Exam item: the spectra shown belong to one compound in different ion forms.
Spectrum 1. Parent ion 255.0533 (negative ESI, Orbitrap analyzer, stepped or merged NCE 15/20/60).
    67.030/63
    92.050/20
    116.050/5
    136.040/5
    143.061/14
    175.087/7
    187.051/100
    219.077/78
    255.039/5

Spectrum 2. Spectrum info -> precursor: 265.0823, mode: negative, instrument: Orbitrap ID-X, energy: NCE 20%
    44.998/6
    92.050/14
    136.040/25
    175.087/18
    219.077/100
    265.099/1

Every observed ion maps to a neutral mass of 220.0839 from 255.0533 as [M+Cl]-; 220.0841 from 265.0823 as [M+HCOO]-.
1. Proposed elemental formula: C11H12N2O3
2. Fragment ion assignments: from the [M+HCOO]- precursor, 219.077 C11H11N2O3-, 175.087 C10H11N2O-, 136.040 C7H6NO2-, 92.050 C6H6N-, 44.998 CHO2-
3. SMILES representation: O=C(Nc1ccc(C(=O)O)cc1)NC1CC1
